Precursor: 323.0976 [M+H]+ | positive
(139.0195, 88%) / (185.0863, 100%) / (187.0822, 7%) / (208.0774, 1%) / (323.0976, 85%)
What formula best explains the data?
C14H15FN4O2S
Elemental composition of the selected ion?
C14H16FN4O2S+
Unsaturation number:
9
SMILES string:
Cc1nsc(N2CCN(C(=O)c3ccc(O)cc3F)CC2)n1
Instrument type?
Bruker timsTOF Pro 2
Energy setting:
20 eV
Collision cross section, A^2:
173.2
